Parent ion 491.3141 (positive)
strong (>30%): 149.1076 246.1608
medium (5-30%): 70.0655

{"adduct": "[2M+H]+", "formula": "C14H19N3O", "fragments": "246.1608 C14H20N3O+, 149.1076 C9H13N2+, 70.0655 C4H8N+", "smiles": "c1ccncc1C1CCCN1C(=O)C1CCCN1", "instrument": "Bruker timsTOF Pro 2", "collision_energy": "20/40/60 eV combined", "ccs": "207.3"}
